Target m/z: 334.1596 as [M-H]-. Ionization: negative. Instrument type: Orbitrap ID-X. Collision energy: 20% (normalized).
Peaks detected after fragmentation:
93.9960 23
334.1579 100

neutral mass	335.1667
formula	C17H25N3O2S
precursor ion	C17H24N3O2S-
name	naratriptan
smiles	c1(CCS(=O)(=O)NC)ccc2[nH]cc(C3CCN(C)CC3)c2c1
